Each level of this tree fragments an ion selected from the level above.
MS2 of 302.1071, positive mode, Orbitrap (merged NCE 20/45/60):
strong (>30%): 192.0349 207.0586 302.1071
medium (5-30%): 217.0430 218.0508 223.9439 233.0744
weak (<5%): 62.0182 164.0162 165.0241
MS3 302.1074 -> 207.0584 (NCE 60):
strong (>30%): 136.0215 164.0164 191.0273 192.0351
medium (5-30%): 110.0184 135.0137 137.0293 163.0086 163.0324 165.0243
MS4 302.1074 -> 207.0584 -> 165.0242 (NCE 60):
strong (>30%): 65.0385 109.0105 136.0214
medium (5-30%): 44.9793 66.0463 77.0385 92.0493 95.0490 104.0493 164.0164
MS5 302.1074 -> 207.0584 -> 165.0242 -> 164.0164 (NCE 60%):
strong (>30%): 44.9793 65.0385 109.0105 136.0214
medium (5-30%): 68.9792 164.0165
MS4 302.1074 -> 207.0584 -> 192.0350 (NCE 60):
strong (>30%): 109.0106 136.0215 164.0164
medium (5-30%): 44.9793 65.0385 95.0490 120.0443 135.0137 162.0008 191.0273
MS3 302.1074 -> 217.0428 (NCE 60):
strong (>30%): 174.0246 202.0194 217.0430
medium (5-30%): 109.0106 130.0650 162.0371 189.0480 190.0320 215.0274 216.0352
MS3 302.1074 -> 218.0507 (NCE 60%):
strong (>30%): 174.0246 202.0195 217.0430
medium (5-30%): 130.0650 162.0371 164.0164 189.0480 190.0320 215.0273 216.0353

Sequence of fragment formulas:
C14H16N5OS+ -(C4H5N3)-> C10H11N2OS+ -(C2H4N)-> C8H7NOS+ -(H)-> C8H6NOS+
C14H16N5OS+ -(C4H5N3)-> C10H11N2OS+ -(CH3)-> C9H8N2OS+
C14H16N5OS+ -(C3H7N3)-> C11H9N2OS+
How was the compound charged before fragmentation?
[M+H]+
What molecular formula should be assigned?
C14H15N5OS
Give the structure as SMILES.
COc1ccc(C)c2sc(N3CC(n4nccn4)C3)nc12
What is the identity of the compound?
4-methoxy-7-methyl-2-[3-(2H-1,2,3-triazol-2-yl)azetidin-1-yl]-1,3-benzothiazole
